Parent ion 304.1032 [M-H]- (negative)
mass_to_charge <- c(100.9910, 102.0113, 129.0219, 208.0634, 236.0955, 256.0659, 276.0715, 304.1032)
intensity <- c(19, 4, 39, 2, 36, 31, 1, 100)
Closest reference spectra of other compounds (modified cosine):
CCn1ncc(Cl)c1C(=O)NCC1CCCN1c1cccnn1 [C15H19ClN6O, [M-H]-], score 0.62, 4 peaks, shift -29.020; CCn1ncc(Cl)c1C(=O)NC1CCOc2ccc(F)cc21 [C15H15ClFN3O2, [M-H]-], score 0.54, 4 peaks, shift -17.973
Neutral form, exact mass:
305.1106
Formula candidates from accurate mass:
C13H18ClF2N3O (-0.6 ppm), C11H23ClF2NO2P (-6.0 ppm), C17H12FN5 (+9.2 ppm); 36 CHNOPSFCl formulas within 10 ppm
What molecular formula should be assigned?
C13H18ClF2N3O
Can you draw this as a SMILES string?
c1nn(CC)c(C(=O)NC2(C(F)F)CCCCC2)c1Cl
Instrument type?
Bruker timsTOF Pro 2
Collision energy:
20 eV
Collision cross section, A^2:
162.5
